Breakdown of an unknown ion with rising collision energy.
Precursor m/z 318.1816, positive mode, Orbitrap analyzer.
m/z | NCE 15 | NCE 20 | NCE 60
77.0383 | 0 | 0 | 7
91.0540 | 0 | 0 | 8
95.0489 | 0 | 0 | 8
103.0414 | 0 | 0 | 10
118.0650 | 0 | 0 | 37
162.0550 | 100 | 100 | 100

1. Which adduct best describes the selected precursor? [M+H]+
2. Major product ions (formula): 162.0550 C9H8NO2+, 118.0650 C8H8N+, 103.0414 C7H5N+
3. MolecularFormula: C17H23N3O3
4. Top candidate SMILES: CC(=O)NC1CCC(NCc2ccc3c(c2)oc(=O)n3C)CC1
5. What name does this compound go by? N-(4-{[(3-methyl-2-oxo-2,3-dihydro-1,3-benzoxazol-6-yl)methyl]amino}cyclohexyl)acetamide
